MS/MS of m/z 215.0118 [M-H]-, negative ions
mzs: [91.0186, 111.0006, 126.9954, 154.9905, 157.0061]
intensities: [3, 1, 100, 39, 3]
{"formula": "C9H9ClO4", "class": "Phenoxyacetic acid derivatives", "groups": "carboxylic acid, alcohol, benzene ring, aryl chloride", "smiles": "O=C(O)COc1ccc(Cl)cc1CO", "name": "Cloxyfonac", "instrument": "Orbitrap ID-X", "collision_energy": "NCE 60%"}
